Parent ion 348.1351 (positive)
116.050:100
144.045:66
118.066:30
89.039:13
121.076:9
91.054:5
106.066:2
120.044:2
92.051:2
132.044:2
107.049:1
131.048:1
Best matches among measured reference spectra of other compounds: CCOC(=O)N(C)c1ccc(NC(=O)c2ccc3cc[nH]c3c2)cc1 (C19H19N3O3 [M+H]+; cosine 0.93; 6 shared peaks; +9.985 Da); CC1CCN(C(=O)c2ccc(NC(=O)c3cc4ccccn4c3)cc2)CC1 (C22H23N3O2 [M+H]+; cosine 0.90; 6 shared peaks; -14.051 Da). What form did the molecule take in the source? [M+H]+. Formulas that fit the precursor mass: C18H22NO4P (-2.4 ppm), C20H17N3O3 (+2.4 ppm), C12H27ClNO6P (+4.0 ppm), C15H26ClN3S2 (+6.2 ppm), C10H21N9OS2 (-9.3 ppm); 76 CHNOPSFCl formulas within 10 ppm. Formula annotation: C20H17N3O3. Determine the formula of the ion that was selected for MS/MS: C20H18N3O3+. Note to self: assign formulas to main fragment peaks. 144.045 C9H6NO+, 121.076 C7H9N2+, 118.066 C8H8N+, 116.050 C8H6N+, 89.039 C7H5+. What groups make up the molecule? amide, imide, benzene ring, pyridine. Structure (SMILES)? O=C(Nc1ccc(CN2C(=O)CCC2=O)cc1)c1cc2ccccn2c1. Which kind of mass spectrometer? Bruker timsTOF Pro 2. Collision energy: 60 eV. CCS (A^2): 267.8.
